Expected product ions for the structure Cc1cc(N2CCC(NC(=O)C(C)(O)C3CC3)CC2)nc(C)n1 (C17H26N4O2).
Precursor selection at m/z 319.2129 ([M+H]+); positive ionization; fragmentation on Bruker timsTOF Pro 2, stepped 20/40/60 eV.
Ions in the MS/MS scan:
#m/z	Relative
95.0493	12
136.0873	39
190.1343	18
217.1453	24
233.1400	9
301.2028	11
319.2137	100
